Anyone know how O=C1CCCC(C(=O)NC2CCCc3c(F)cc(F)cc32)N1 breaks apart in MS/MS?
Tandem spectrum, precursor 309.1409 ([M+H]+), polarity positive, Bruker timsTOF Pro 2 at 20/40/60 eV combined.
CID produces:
(309.142 107) <C16H19F2N2O2+>
(167.067 999) <C10H9F2+>
(165.051 37) <C10H7F2+>
(152.044 58) <C9H6F2+>
(151.037 22) <C9H5F2+>
(147.060 51) <C10H8F+>
(143.082 582) <C6H11N2O2+>
(127.036 836) <C7H5F2+>
(98.060 614) <C5H8NO+>
(70.065 37) <C4H8N+>
Ion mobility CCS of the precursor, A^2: 178.8
